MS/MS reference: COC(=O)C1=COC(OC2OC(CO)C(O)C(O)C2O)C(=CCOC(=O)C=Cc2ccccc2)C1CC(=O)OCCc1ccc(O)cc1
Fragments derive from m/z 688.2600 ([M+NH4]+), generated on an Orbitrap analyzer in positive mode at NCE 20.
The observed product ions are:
big peaks [>30%]: 121.065 [C8H9O+] / 131.049 [C9H7O+]
mid-size peaks [5-30%]: 251.107 [C17H15O2+] / 417.134 [C25H21O6+]
small peaks [<5%]: 181.050 [C9H9O4+]
